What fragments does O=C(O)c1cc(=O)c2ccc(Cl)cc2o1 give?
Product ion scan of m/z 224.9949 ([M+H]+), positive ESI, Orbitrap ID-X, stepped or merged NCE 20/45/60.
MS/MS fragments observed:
53.0021 58
68.9969 62
75.0226 99
89.0383 65
98.9992 38
110.9993 51
118.0411 50 C8H6O+
125.0152 209 C7H6Cl+
129.0102 260
154.9896 81
181.0056 175 C9H6ClO2+
224.9950 999 C10H6ClO4+
